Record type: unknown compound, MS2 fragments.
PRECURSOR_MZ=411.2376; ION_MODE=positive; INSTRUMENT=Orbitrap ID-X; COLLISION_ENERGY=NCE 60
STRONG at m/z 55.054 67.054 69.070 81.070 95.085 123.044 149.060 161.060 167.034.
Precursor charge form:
[M+H]+
Provide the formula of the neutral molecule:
C22H34O7
Substance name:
2-[(2R,12S)-2-acetyloxy-12-hydroxytridecyl]-4,6-dihydroxybenzoic acid
Report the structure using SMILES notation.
C(CCCCCCCCC(Cc1cc(O)cc(O)c1C(=O)O)OC(C)=O)C(C)O
Detected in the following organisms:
Ononis viscosa
